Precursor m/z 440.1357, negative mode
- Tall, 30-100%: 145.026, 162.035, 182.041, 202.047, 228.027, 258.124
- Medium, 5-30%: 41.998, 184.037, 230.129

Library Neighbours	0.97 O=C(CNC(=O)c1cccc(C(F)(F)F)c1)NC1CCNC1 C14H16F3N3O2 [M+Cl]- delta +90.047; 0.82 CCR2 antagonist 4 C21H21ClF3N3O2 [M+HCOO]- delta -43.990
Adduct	[M+Cl]-
Candidate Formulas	C21H22F3N3O2 (-0.3 ppm), C13H26F3N5O4S (+1.3 ppm), C14H27F4N5S2 (+4.7 ppm), C11H23F4N9OS (-4.8 ppm); 60 CHNOPSFCl formulas within 5 ppm
Formula	C21H22F3N3O2
Diagnostic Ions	41.998 = cyanate
Groups	amide, tertiary amine, benzene ring, pyrrolidine, trifluoromethyl
Smiles	O=C(CNC(=O)c1cccc(C(F)(F)F)c1)NC1CCN(Cc2ccccc2)C1
Instrument	Orbitrap ID-X
Collision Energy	NCE 60%
